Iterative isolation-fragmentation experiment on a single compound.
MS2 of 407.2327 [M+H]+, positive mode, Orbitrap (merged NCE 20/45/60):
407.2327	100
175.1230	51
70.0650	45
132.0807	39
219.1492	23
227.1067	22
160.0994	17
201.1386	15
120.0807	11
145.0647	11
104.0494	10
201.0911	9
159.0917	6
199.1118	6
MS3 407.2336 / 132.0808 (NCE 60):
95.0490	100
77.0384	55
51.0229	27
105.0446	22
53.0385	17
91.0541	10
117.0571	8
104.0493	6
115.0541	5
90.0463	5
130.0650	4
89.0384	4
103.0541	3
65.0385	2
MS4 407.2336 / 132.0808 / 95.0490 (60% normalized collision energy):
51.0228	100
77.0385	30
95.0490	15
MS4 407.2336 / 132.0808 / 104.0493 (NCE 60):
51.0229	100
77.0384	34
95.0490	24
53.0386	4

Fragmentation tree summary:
C25H31N2O3+, minus C16H21NO3 gives C9H10N+, minus C2H4 gives C7H6N+
Question: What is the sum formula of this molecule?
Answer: C25H30N2O3
Question: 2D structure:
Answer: OC(COc1ccc2oc3c(c2c1)CCCC3)CN1CCN(c2ccccc2)CC1
Question: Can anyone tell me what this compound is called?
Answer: 1-(4-phenyl-1-piperazinyl)-3-(6,7,8,9-tetrahydrodibenzo[b,d]furan-2-yloxy)-2-propanol
